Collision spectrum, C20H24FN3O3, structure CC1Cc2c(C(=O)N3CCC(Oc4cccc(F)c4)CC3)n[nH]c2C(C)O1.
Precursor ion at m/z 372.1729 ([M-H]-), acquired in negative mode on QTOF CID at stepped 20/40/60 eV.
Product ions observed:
91.019 5 | 111.025 100 | 216.114 5 | 260.140 26 | 372.172 46
Ion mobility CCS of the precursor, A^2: 212.7
